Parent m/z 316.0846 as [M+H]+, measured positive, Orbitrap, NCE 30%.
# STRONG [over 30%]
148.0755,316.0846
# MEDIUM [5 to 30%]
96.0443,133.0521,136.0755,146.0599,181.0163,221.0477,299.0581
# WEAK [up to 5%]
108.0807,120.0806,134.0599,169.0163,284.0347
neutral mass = 315.0775
fragments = 221.0477 C11H10ClN2O+; 181.0163 C8H6ClN2O+; 148.0755 C9H10NO+; 136.0755 C8H10NO+; 96.0443 C5H6NO+
formula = C16H14ClN3O2
groups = aniline nitrogen; benzene ring; pyridine; aryl chloride
smiles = Clc1ccc2oc(N3CC(COc4cccnc4)C3)nc2c1
